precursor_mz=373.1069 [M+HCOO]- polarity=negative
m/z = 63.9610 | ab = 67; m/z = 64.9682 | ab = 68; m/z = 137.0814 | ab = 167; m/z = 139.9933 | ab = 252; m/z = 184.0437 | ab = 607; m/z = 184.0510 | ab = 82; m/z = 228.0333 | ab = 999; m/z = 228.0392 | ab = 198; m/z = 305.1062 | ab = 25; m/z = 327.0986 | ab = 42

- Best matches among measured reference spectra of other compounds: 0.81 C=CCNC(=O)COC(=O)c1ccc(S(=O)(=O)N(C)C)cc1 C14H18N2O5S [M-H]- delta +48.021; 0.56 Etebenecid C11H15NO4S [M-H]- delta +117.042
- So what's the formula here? C14H20N2O5S
- What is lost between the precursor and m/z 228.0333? C6H11NO3
- What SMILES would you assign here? CC(C)NC(=O)COC(=O)c1ccc(S(=O)(=O)N(C)C)cc1
- Instrument: Bruker timsTOF Pro 2
- Energy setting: 20/40/60 eV combined
- CCS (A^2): 182.8
